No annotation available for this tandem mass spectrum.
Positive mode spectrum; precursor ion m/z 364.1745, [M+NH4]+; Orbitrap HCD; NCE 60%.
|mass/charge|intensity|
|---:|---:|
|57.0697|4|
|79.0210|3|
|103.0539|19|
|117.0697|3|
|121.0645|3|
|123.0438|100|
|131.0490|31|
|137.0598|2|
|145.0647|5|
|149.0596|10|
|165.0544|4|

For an [M+NH4]+ ion, the uncharged species has mass 364.1745 - 18.0338 = 346.1407 Da.
Of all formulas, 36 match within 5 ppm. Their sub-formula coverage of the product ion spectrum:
C20H23FO2S +1.1 ppm, 98%
C17H24F2O3S -2.2 ppm, 81%
C19H22O6 -2.8 ppm, 98%
C15H18N6O4 +5.0 ppm, 98%
Tied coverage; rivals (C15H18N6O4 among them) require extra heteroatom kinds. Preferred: C19H22O6, -2.8 ppm, RDBE 9.
Peak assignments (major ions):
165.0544 C9H9O3+, loss of C10H17NO3
149.0596 C9H9O2+, loss of C10H17NO4
145.0647 C10H9O+, loss of C9H17NO5
131.0490 C9H7O+, loss of C10H19NO5
123.0438 C7H7O2+, loss of C12H19NO4
103.0539 C8H7+, loss of C11H19NO6
57.0697 C4H9+, loss of C15H17NO6; butyl cation
Cleaved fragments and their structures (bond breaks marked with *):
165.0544 *C(=O)CCc1ccc(O)c(O)c1
Assign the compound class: Phenylpropanoids and polyketides > Diarylheptanoids > Linear diarylheptanoids
Name: 1,7-bis(3,4-dihydroxyphenyl)-6-hydroxy-heptan-3-one; Formula: C19H22O6; SMILES: O=C(CCc1ccc(O)c(O)c1)CCC(O)Cc1ccc(O)c(O)c1
